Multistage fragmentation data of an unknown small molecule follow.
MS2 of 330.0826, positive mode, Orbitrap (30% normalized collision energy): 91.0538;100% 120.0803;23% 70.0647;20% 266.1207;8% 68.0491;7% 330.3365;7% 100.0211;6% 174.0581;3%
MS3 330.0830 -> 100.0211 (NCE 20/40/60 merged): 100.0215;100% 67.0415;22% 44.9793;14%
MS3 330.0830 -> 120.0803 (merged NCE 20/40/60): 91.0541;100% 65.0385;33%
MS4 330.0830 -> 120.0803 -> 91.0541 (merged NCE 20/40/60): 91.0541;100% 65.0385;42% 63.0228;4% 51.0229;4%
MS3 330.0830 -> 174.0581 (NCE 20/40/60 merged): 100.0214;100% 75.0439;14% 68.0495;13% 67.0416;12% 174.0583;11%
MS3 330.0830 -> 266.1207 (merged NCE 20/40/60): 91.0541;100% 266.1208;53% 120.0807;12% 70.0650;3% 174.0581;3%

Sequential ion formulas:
C14H20NO4S2+ -(C10H14O4S)-> C4H6NS+
C14H20NO4S2+ -(C7H8O2S)-> C7H12NO2S+
State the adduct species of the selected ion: [M+H]+
Identify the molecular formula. C14H19NO4S2
Any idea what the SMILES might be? COC(=O)CSC1CCN(S(=O)(=O)Cc2ccccc2)C1
